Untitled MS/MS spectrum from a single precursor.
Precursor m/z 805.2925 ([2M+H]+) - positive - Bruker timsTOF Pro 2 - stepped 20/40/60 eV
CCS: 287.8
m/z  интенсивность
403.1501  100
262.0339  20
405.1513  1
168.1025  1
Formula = C21H23FN2O3S
Smiles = Cc1cc(NC(=O)c2cccc(F)c2)sc1C(=O)N1CC(C2CCOCC2)C1
Name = 3-fluoro-N-{4-methyl-5-[3-(oxan-4-yl)azetidine-1-carbonyl]thiophen-2-yl}benzamide
